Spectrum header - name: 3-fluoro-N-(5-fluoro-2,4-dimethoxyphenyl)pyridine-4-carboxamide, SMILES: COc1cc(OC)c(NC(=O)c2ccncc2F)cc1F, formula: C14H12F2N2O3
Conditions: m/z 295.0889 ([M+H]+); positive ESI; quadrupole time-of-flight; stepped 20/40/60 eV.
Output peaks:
70.0219(3) 71.0296(2) 76.0188(2) 78.0344(5) 96.0248(10) 97.0328(67) 98.0406(45) 111.0486(4) 113.0276(4) 115.0549(2) 117.0701(5) 124.0199(18) 128.0510(9) 156.0463(23) 171.0700(14) 275.0823(3) 277.0788(4) 280.0658(4) 295.0898(100)
CCS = 171.1
